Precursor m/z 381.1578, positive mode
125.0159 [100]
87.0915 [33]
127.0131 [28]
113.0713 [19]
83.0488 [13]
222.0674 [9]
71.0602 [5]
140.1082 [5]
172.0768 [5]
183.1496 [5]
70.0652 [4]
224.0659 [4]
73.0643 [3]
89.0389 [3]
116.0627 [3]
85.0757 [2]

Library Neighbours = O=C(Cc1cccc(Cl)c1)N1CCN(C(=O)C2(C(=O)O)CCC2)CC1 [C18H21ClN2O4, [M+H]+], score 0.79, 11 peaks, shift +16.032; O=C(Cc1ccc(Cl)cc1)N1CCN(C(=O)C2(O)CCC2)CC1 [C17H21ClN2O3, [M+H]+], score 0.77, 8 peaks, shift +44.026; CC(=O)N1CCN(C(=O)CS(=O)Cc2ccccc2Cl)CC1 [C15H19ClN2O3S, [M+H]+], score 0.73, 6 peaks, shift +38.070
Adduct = [M+H]+
Candidate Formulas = C19H25ClN2O4 (+0.6 ppm), C13H27ClF2N2O6 (-5.4 ppm), C14H21N8O3P (+8.2 ppm), C13H23F2N6O3P (-8.4 ppm); 107 CHNOPSFCl formulas within 10 ppm
Formula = C19H25ClN2O4
Diagnostic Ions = 125.0159 = chlorobenzyl
Smiles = CC(C)(CC(=O)O)CC(=O)N1CCN(C(=O)Cc2ccccc2Cl)CC1
Instrument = Bruker timsTOF Pro 2
Collision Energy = 60 eV
Ccs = 189.7
